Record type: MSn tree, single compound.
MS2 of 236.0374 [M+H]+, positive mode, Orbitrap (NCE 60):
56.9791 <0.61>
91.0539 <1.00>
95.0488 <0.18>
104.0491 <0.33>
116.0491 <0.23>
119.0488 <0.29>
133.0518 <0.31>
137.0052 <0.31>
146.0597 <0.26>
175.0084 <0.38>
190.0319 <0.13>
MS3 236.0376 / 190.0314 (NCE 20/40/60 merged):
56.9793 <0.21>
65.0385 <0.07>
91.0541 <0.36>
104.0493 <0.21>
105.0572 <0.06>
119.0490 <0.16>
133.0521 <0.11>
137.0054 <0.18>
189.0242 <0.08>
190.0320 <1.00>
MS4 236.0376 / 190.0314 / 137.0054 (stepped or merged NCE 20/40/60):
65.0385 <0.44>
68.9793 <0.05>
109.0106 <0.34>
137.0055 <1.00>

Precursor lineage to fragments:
C11H10NO3S+, minus CH2O2 gives C10H8NOS+, minus C3H3N gives C7H5OS+
Composition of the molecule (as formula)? C11H9NO3S. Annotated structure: COc1ccccc1-c1nc(C(=O)O)cs1.
